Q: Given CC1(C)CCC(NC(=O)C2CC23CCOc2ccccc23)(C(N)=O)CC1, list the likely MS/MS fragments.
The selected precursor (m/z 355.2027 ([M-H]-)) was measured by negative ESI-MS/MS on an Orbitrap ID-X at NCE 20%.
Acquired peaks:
mz=159.0809; I=131; ion=C11H11O-
mz=169.1340; I=304; ion=C9H17N2O-
mz=185.0600; I=31; ion=C12H9O2-
mz=195.1131; I=68; ion=C10H15N2O2-
mz=337.1917; I=205; ion=C21H25N2O2-
mz=355.2020; I=999; ion=C21H27N2O3-
